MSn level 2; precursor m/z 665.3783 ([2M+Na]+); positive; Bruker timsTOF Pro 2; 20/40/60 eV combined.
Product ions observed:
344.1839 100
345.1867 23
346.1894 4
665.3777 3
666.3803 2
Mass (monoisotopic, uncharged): 321.1940
Q: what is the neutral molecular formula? C18H27NO4
Rings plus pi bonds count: 6
